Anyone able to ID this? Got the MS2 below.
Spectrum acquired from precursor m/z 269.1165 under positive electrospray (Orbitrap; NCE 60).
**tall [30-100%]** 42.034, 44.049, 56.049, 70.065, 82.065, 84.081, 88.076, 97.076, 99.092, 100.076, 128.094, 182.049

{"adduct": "[M+H]+", "formula": "C9H20N2O5S", "class": "Diazinanes / Piperazines", "groups": "alcohol, tertiary amine, sulfonic acid, piperazine", "name": "HEPPSO", "smiles": "O=S(=O)(O)CC(O)CN1CCN(CCO)CC1"}
